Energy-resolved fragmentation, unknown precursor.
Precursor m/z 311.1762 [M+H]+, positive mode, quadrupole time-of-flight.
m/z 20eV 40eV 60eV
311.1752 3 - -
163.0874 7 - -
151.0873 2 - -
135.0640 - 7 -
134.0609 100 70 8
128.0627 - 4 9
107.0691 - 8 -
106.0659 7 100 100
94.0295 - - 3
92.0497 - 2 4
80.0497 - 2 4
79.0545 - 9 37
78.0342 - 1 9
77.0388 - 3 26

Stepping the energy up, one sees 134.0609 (C8H8NO+) lose its lead to 106.0659 (C7H8N+).
Note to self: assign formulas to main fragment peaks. 134.0609 C8H8NO+; 106.0659 C7H8N+; 79.0545 C6H7+; 77.0388 C6H5+
Which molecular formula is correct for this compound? C19H22N2O2
Which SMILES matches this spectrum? O=C(NCC1CCOC1c1ccccc1)c1cccn1C1CC1
